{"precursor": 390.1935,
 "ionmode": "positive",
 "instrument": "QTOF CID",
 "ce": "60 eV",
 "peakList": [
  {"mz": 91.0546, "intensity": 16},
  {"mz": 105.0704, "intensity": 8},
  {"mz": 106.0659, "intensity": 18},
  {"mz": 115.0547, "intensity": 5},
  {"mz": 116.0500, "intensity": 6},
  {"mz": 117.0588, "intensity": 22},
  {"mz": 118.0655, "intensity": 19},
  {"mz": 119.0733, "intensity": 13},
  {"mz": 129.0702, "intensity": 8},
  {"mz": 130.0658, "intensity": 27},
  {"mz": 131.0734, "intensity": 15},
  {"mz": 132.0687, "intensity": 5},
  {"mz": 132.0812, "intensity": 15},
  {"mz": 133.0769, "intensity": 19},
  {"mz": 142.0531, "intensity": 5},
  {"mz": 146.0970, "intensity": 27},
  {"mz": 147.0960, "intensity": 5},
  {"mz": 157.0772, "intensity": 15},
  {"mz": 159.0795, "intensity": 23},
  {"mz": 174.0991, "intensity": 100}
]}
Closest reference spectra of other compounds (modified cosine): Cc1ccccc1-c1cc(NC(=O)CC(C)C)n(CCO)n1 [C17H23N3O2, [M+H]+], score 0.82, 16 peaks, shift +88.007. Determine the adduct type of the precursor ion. [M+H]+. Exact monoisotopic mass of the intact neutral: 389.1852. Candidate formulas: C14H25ClFN9O (+2.0 ppm), C22H23N5O2 (+2.7 ppm), C17H21F2N9 (-6.6 ppm), C13H31N3O8S (+7.8 ppm), C16H34ClFNO4P (-9.2 ppm); 76 CHNOPSFCl formulas within 10 ppm. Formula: C22H23N5O2. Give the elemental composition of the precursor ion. C22H24N5O2+. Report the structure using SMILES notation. Cn1cc(-c2ccccc2)c(NC(=O)NCc2cccc(N3CCCC3=O)c2)n1.
